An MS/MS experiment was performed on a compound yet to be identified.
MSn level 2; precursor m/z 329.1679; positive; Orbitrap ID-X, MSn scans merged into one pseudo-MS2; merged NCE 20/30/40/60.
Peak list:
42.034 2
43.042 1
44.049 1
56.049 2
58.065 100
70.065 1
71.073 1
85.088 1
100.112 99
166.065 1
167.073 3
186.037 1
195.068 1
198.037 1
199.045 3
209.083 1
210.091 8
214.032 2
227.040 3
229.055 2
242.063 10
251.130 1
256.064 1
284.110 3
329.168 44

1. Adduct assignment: [M+H]+
2. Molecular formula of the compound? C19H24N2OS
3. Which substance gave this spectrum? Levomepromazine
4. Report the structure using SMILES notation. COc1ccc2c(c1)N(CC(C)CN(C)C)c1ccccc1S2
